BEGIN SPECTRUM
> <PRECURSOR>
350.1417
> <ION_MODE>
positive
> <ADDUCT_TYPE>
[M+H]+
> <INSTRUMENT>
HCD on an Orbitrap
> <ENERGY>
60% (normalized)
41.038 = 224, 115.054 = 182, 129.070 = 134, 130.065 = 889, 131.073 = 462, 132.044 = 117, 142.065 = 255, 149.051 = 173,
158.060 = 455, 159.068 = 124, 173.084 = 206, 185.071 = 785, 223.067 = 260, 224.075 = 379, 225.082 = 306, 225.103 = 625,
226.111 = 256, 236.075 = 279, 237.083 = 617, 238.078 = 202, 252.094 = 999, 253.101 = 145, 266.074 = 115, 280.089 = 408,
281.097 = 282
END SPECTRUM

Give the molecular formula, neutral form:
C19H16FN5O
Structure, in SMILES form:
Cc1c(-c2ccc3c(c2)CN(C2CC2)C3=O)nnn1-c1cccnc1F
Name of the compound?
CFMTI
